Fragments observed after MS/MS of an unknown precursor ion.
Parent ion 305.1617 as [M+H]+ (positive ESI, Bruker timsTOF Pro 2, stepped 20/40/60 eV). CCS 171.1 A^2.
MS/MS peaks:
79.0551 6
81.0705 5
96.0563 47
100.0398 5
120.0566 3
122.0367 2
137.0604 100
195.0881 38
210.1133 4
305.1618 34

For [M+H]+ the neutral molecule weighs 305.1617 - 1.0073 = 304.1544.
Mass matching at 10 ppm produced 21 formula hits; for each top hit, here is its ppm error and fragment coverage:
C10H23F3N4OS -0.1 ppm, 95%
C13H25N2O4P -2.5 ppm, 100%
C15H20N4O3 +2.9 ppm, 100%
C10H21ClN8O +5.7 ppm, 100%
C9H21N8O2P +6.3 ppm, 100%
Tie-break: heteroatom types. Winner C15H20N4O3 (+2.9 ppm, RDBE 8); runner-up C13H25N2O4P needs more element kinds.
Product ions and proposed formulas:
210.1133 C11H16NO3+, loss of C4H5N3
195.0881 C8H11N4O2+, loss of C7H10O
137.0604 C8H9O2+, loss of C7H12N4O
100.0398 C4H6NO2+, loss of C11H15N3O
96.0563 C4H6N3+, loss of C11H15NO3
81.0705 C6H9+, loss of C9H12N4O3
79.0551 C6H7+, loss of C9H14N4O3
Portions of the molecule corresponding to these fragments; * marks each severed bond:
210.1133 *C(CN(*)C(=O)c1cc(C)c(CC)o1)OC
195.0881 *C(=O)N1CC(OC)CC1c1ncn[nH]1
137.0604 *C(=O)c1cc(C)c(CC)o1
96.0563 *CC(*)c1ncn[nH]1
Identity: 5-[(2S,4R)-1-(5-ethyl-4-methylfuran-2-carbonyl)-4-methoxypyrrolidin-2-yl]-1H-1,2,4-triazole, C15H20N4O3, structure CCc1oc(C(=O)N2CC(OC)CC2c2ncn[nH]2)cc1C.
